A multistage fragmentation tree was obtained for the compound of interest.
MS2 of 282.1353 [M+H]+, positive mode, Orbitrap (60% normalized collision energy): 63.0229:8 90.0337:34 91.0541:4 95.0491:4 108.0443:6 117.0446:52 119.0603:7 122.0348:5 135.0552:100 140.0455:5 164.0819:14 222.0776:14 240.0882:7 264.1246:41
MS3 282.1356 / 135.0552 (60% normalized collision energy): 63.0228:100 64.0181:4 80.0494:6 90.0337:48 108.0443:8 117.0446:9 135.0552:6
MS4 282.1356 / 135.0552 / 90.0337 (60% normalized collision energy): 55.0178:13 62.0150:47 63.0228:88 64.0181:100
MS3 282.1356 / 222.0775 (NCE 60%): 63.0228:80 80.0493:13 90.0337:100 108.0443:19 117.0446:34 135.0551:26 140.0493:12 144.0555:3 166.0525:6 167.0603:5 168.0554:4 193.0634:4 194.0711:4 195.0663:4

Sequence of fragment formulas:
C15H16N5O+, minus C8H9N3 gives C7H7N2O+, minus CH3NO gives C6H4N+
C15H16N5O+, minus C3H8O gives C12H8N5+
What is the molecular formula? C15H15N5O
Annotated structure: Cc1nc(C(=O)Nc2cc3n(n2)CCCC3)ccc1C#N
